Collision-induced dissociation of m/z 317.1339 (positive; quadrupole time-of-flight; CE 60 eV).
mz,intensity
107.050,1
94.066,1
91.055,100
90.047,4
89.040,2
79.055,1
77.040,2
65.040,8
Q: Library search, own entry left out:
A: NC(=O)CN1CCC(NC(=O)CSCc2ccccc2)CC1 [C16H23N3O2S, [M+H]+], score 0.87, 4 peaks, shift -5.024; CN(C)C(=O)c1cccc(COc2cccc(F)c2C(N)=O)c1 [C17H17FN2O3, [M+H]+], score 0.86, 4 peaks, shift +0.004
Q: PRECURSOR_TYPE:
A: [M+H]+
Q: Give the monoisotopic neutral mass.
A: 316.1257
Q: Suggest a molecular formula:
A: C14H21FN2O3S
Q: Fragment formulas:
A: 91.055 C4H8FO+, 90.047 C4H7FO+
Q: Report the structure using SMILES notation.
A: CN(C)S(=O)(=O)c1cccc(CN2CC(F)CC2CO)c1
